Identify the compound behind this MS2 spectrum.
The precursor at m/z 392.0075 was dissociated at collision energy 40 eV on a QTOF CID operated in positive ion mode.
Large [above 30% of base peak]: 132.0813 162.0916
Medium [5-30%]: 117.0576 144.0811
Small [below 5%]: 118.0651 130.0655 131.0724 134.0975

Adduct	[M+H]+
Formula	C16H14BrN3O2S
Smiles	OCC1CN(Cc2nnc(-c3ccc(Br)s3)o2)c2ccccc21
